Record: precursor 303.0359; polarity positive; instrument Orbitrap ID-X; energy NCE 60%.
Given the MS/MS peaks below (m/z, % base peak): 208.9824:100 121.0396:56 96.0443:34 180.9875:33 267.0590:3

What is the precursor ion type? [M+H]+. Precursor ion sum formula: C15H12ClN2OS+. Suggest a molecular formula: C15H11ClN2OS. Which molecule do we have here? 3-chloro-6-methyl-N-(3-pyridinyl)-1-benzothiophene-2-carboxamide. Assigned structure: Cc1ccc2c(Cl)c(C(=O)Nc3cccnc3)sc2c1.
